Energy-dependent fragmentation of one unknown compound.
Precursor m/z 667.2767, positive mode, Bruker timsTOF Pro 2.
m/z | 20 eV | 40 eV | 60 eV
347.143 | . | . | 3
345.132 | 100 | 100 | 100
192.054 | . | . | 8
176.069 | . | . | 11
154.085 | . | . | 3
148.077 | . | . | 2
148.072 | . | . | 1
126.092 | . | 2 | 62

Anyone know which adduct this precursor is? [2M+Na]+
Fragment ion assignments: 345.132 C18H18N4NaO2+, 126.092 C7H12NO+
Best-fit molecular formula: C18H18N4O2
Proposed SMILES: C1CC(=O)N(C(CC)c2nc(-c3nccc4ccccc34)no2)C1
